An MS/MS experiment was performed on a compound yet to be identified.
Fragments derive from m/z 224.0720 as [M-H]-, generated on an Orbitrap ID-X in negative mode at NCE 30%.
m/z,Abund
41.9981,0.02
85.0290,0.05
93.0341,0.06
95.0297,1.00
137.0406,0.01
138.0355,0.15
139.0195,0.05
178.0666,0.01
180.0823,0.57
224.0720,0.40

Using [M-H]-, the arithmetic 224.0720 + 1.0073 gives 225.0793 Da for M.
Accurate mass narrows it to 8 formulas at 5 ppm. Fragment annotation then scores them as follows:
C5H13FN5O2P +0.8 ppm, 48%
C14H11NO2 +1.3 ppm, 47%
C9H14F3NS -2.8 ppm, 52%
C11H12FNO3 -3.8 ppm, 92%
C6H15N3O4S +4.2 ppm, 12%
A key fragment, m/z 180.0823, matches C10H11FNO- derived from C11H12FNO3 and has no counterpart in C9H14F3NS.
Consensus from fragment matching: C11H12FNO3 (-3.8 ppm error, RDBE 6).
Major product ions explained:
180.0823 C10H11FNO-, loss of carbon dioxide (CO2)
95.0297 C6H4F-, loss of C5H7NO3
85.0290 C4H5O2-, loss of C7H6FNO
Pieces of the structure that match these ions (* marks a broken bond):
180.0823 *C(C)(C)NC(=O)c1ccc(F)cc1
95.0297 *c1ccc(F)cc1
85.0290 *C(C)(C)C(=O)O
Output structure CC(C)(NC(=O)c1ccc(F)cc1)C(=O)O, formula C11H12FNO3.
